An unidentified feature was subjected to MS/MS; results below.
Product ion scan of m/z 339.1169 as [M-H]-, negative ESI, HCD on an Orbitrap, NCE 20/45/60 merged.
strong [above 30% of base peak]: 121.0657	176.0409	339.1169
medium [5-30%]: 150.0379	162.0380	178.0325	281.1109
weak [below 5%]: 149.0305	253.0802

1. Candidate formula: C19H20N2O2S
2. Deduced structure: Cc1cc(C)cc(OCC(=O)Nc2sc3c(c2C#N)CCCC3)c1
3. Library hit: N-(3-cyano-4,5,6,7-tetrahydro-1-benzothiophen-2-yl)-2-(3,5-dimethylphenoxy)acetamide
